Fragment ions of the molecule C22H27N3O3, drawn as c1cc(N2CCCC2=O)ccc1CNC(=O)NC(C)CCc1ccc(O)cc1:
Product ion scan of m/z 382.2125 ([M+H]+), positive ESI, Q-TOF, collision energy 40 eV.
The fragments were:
- over 30%: 162.0923 [C10H12NO+], 174.0922 [C11H12NO+]
- 5 to 30%: 106.0659 [C7H8N+], 107.0499 [C7H7O+]
- up to 5%: 131.0861 [C10H11+]
Collision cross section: 190.4
